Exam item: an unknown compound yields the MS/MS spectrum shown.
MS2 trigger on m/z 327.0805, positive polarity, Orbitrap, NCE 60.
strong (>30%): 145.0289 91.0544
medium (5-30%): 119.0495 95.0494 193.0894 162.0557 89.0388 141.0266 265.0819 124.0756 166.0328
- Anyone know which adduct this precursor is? [M+H]+
- Molecular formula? C17H14N2O3S
- Propose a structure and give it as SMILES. COc1cccc(NC(=S)NC(=O)c2cc3ccccc3o2)c1
